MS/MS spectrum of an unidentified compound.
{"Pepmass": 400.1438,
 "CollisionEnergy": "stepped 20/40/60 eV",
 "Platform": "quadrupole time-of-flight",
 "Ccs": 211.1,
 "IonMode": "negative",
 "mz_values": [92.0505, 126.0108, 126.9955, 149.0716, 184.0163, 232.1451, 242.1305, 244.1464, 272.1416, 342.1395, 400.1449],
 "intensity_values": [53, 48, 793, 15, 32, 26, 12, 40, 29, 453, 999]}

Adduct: [M-H]-
Molecular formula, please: C21H24ClN3O3
Propose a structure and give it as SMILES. O(CC(=O)NC1CCN(CC(=O)Nc2ccccc2)CC1)c1ccc(Cl)cc1
